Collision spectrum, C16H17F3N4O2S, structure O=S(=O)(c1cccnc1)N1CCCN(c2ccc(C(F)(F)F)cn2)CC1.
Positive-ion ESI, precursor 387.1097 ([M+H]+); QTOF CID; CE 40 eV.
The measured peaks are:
367.104, 100 / 182.066, 14 / 369.102, 8 / 170.065, 8 / 189.064, 6 / 82.065, 5 / 83.073, 5 / 203.079, 4 / 156.050, 3 / 225.108, 3 / 175.048, 3 / 128.031, 3 / 177.063, 2 / 163.048, 2 / 78.034, 2 / 187.048, 2
Collision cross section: 179.7
